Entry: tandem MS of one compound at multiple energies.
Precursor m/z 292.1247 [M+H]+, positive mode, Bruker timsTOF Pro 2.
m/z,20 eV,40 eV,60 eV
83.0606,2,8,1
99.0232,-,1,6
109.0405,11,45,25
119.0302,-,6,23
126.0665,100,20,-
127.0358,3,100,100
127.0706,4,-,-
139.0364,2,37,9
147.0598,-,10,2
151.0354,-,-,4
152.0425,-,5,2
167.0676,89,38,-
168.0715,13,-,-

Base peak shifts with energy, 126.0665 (C5H8N3O+) first, then 127.0358 (C7H5F2+) at the top of the ramp.
{"fragments": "167.0676 C10H9F2+, 139.0364 C8H5F2+, 127.0358 C7H5F2+, 126.0665 C5H8N3O+, 109.0405 C5H5N2O+", "formula": "C15H15F2N3O", "smiles": "Cn1cc(C(=O)NC2(c3ccc(F)cc3F)CCC2)cn1", "name": "N-[1-(2,4-difluorophenyl)cyclobutyl]-1-methyl-1H-pyrazole-4-carboxamide"}
